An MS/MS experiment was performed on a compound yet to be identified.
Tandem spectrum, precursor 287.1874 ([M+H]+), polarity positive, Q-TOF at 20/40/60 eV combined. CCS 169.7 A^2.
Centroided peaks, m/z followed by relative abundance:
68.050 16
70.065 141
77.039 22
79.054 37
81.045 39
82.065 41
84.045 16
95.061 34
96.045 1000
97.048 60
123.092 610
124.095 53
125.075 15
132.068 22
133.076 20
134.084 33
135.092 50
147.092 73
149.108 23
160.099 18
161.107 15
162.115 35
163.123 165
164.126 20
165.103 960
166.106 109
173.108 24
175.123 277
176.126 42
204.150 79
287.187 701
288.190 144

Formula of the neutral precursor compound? C16H22N4O. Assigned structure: Cc1cnc(CN2CCCC2c2nc3c([nH]2)CCCC3)o1.
